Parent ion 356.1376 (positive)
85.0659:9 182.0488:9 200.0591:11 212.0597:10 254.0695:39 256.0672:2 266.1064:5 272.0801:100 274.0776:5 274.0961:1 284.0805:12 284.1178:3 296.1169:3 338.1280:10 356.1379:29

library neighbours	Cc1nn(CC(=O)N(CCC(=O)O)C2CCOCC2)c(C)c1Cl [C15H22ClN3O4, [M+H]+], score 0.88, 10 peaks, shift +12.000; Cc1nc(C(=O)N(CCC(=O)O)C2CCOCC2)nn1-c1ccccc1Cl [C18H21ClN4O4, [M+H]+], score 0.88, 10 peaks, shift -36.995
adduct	[M+H]+
neutral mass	355.1299
formula	C16H22ClN3O4
precursor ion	C16H23ClN3O4+
smiles	CC(C)c1ncc(Cl)c(C(=O)N(CCC(=O)O)C2CCOCC2)n1
instrument	Bruker timsTOF Pro 2
collision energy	20 eV
ccs	179.2
